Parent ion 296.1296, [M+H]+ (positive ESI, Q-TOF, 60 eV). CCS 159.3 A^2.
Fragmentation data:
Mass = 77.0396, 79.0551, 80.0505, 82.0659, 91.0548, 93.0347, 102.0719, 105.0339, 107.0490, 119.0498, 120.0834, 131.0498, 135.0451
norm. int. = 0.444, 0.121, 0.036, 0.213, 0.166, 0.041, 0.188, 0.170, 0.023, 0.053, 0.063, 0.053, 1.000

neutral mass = 295.1220
precursor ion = C15H19FNO4+
fragments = 105.0339 C7H5O+; 102.0719 C5H9FN+; 82.0659 C5H8N+
formula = C15H18FNO4
rdbe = 7
groups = amide, alcohol, benzene ring, pyrrolidine
smiles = O=C(CCc1cccc2c1OCO2)N1CC(F)CC1CO
